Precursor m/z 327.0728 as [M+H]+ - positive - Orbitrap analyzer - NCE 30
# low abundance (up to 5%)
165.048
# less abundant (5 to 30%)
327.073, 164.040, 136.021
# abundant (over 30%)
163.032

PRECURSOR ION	C16H15N4S2+
FORMULA	C16H14N4S2
RDBE	12
SMILES	c1ccc2c(c1)N=C(NNC1=Nc3ccccc3SC1)CS2
